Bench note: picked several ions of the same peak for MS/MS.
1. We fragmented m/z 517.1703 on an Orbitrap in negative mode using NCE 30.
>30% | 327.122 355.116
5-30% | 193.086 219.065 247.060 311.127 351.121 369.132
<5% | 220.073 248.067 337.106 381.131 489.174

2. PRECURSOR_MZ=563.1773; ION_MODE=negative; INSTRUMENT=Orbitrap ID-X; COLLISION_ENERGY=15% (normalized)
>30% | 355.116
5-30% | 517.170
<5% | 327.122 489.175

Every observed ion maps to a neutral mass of 518.1776 from 517.1703 as [M-H]-, 518.1791 from 563.1773 as [M+HCOO]-.
formula: C26H30O11
fragments: from the [M+HCOO]- precursor, 517.170 C26H29O11-
class: Flavonoids / Flavonoid glycosides
smiles: CC(C)=CCc1c(OC2OC(CO)C(O)C(O)C2O)cc(O)c2c1OC(c1ccc(O)cc1)C(O)C2=O
name: Phellamurin
